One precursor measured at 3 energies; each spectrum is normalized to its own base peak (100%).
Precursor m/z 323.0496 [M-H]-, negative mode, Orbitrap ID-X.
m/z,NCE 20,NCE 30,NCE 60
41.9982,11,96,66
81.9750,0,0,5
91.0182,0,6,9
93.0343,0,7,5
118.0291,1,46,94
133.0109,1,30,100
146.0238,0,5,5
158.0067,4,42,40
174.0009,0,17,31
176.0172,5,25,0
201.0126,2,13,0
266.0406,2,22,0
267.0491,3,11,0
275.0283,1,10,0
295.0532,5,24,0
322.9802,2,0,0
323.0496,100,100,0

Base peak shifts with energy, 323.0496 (C17H11N2O3S-) first, then 133.0109 (C8H5S-) at the top of the ramp.
Fragments: 295.0532 C16H11N2O2S-; 275.0283 C16H7N2OS-; 201.0126 C10H5N2OS-; 176.0172 C9H6NOS-; 174.0009 C9H4NOS-; 158.0067 C9H4NS-; 133.0109 C8H5S-; 118.0291 C7H4NO-
Formula: C17H12N2O3S
Smiles: O=C(NN=Cc1ccc2c(c1)OCO2)c1csc2ccccc12
Name: N'-(1,3-benzodioxol-5-ylmethylene)-1-benzothiophene-3-carbohydrazide
